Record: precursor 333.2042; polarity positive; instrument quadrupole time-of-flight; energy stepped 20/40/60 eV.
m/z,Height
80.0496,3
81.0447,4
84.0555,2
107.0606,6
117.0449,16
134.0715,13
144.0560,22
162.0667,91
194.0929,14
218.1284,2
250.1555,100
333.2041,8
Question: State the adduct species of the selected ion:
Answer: [M+H]+
Question: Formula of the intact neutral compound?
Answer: C16H24N6O2
Question: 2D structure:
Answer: COC1CC(c2nncn2C)N(c2cncc(OCC(C)C)n2)C1
